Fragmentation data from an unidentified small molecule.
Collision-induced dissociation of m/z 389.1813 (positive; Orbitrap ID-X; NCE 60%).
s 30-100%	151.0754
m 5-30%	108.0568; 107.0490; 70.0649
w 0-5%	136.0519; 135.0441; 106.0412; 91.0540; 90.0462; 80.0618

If [M+H]+ is correct, the neutral compound is 389.1813 - 1.0073 = 388.1740 Da.
Formula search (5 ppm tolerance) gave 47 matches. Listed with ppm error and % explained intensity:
C14H25ClN8O3 +0.5 ppm, 100%
C13H25N8O4P +1.0 ppm, 100%
C19H24N4O5 -1.7 ppm, 100%
C12H21FN10O4 +2.3 ppm, 100%
Result: C19H24N4O5 (-1.7 ppm, RDBE 10). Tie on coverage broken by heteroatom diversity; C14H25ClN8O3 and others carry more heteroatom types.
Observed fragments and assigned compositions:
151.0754 C9H11O2+, loss of C10H14N4O3
136.0519 C8H8O2+, loss of C11H17N4O3
135.0441 C8H7O2+, loss of C11H18N4O3
108.0568 C7H8O+, loss of C12H17N4O4
107.0490 C7H7O+, loss of C12H18N4O4; hydroxybenzyl
91.0540 C7H7+, loss of C12H18N4O5; benzyl/tropylium
70.0649 C4H8N+, loss of C15H17N3O5; pyrrolinium (proline/pyrrolidine immonium)
Likely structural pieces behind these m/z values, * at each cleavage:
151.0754 *Cc1ccc(OC)c(OC)c1
136.0519 *c1ccc(OC)c(OC)c1
135.0441 *c1ccc(OC)c(OC)c1
70.0649 *C1CCN(*)C1
Identified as COc1ccc(CNC(=O)N2CCC(Oc3nccnc3OC)C2)cc1OC (molecular formula C19H24N4O5).
